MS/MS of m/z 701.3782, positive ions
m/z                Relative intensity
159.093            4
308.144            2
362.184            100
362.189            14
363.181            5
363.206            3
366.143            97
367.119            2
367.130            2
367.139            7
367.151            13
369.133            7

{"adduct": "[2M+Na]+", "neutral_mass": "339.1947", "formula": "C20H25N3O2", "rdbe": "10", "smiles": "CC(c1ccncc1)N(C)C(=O)NCc1ccccc1OCC1CC1", "name": "3-{[2-(cyclopropylmethoxy)phenyl]methyl}-1-methyl-1-[1-(pyridin-4-yl)ethyl]urea", "instrument": "Bruker timsTOF Pro 2", "collision_energy": "40 eV", "ccs": "253.7"}
